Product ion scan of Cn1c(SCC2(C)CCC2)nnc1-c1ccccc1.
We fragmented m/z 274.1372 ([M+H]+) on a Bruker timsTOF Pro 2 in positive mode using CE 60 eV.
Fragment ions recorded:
high [above 30% of base peak]: [77.039 [C6H5+], 104.050, 116.050, 118.066, 133.077, 192.060 [C9H10N3S+]]
mid [5-30%]: [74.007, 91.055, 92.050, 103.042, 109.012, 117.046, 119.063, 136.022, 158.072 [C9H8N3+]]
low [below 5%]: [89.018, 89.039, 160.088 [C9H10N3+]]
